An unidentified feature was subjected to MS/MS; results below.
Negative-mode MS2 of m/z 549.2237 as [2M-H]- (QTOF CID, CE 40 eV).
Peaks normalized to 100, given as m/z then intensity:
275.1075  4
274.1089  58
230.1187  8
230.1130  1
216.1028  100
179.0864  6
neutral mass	275.1158
precursor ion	C30H33N2O8-
fragments	274.1089 C15H16NO4-, 230.1187 C14H16NO2-, 216.1028 C13H14NO2-
formula	C15H17NO4
rdbe	8
smiles	O=C(O)COc1cccc(C(=O)NCC2CC=CC2)c1
name	2-(3-{[(cyclopent-3-en-1-yl)methyl]carbamoyl}phenoxy)acetic acid
